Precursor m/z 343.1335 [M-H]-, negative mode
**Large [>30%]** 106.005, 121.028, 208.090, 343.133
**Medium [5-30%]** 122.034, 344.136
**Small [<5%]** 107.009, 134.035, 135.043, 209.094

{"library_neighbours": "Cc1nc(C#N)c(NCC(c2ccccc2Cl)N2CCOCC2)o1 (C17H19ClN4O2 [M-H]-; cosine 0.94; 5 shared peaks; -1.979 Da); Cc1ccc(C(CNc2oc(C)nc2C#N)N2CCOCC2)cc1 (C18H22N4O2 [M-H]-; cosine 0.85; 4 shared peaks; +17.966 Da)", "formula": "C18H21ClN4O", "fragments": "208.090 C12H15ClN-, 106.005 C4N3O-", "smiles": "Cc1nc(C#N)c(NCC(c2ccccc2Cl)N2CCCCC2)o1", "name": "5-{[2-(2-chlorophenyl)-2-(piperidin-1-yl)ethyl]amino}-2-methyl-1,3-oxazole-4-carbonitrile", "instrument": "Bruker timsTOF Pro 2", "collision_energy": "20/40/60 eV combined", "ccs": "186.7"}
